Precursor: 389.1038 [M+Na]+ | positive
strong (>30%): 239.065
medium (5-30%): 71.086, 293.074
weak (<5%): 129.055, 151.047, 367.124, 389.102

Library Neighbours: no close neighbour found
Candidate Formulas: C19H18N4O2S (-1.3 ppm), C12H24F2O8S (-3.9 ppm), C19H23FO2S2 (+6.1 ppm), C13H26ClF2O5P (-7.8 ppm), C9H21F2N4O7P (+8.2 ppm); 120 CHNOPSFCl formulas within 10 ppm
Formula: C19H18N4O2S
Fragments: 293.074 C17H13N2OS+, 239.065 C14H11N2S+
Smiles: c1cccc2c(-c3ccccc3)nnc(SCCC(=O)NC(=O)NC)c12
Name: 3-methyl-1-{3-[(4-phenylphthalazin-1-yl)sulfanyl]propanoyl}urea
Instrument: Bruker timsTOF Pro 2
Collision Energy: 40 eV
Ccs: 272.3
